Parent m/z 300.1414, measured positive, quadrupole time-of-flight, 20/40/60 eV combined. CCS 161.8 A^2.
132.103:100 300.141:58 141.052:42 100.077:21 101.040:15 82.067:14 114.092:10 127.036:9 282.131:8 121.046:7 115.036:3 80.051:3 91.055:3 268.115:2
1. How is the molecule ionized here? [M+H]+
2. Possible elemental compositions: C15H19F2NO3 (+2.8 ppm), C8H16F3N7O2 (+7.9 ppm), C13H19ClFN5 (+9.4 ppm); 27 CHNOPSFCl formulas within 10 ppm
3. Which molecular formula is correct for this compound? C15H19F2NO3
4. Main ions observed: 141.052 C8H7F2+, 132.103 C6H14NO2+, 100.077 C5H10NO+
5. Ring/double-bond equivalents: 6
6. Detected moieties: amide, alcohol, methoxy, benzene ring, pyrrolidine, aryl fluoride
7. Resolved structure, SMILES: COC1CC(CO)N(C(=O)CCc2cccc(F)c2F)C1
